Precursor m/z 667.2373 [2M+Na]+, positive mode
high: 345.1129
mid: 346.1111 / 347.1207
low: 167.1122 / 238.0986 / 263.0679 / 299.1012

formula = C17H22O4S
precursor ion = C34H44NaO8S2+
fragments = 345.1129 C17H22NaO4S+
groups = alcohol; thioether; benzene ring
smiles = Cc1cc2oc(=O)cc(CSCC(O)CO)c2cc1C(C)C
instrument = Bruker timsTOF Pro 2
collision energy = 60 eV
ccs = 253.3
